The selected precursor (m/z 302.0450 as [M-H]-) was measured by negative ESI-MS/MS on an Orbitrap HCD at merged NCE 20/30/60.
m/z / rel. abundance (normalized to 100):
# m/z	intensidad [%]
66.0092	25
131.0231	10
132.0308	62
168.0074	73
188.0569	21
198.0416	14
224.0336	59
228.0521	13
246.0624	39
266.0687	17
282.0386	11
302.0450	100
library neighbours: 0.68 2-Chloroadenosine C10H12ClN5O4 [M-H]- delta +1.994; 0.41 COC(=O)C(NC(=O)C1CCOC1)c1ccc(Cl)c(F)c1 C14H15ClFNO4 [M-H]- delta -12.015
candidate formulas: C10H13N3O6S (-0.8 ppm), C8H13ClF3N5S (-3.1 ppm), C10H11ClFN5O3 (-3.9 ppm); 30 CHNOPSFCl formulas within 5 ppm
formula: C10H11ClFN5O3
precursor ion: C10H10ClFN5O3-
class: Nucleosides, nucleotides, and analogues > Purine nucleosides > Purine 2-deoxyribonucleosides
name: Clofarabine
smiles: n1(C2OC(CO)C(O)C2F)cnc2c(N)nc(Cl)nc21
